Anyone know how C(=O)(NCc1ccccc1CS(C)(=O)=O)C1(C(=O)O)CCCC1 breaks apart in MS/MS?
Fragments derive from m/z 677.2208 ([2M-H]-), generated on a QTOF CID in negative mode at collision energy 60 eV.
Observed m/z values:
63.9629 [8] = O2S-
78.9862 [100] = CH3O2S-
112.0762 [15] = C6H10NO-
116.0498 [4] = C8H6N-
214.1243 [48] = C14H16NO-
294.1176 [51] = C15H20NO3S-
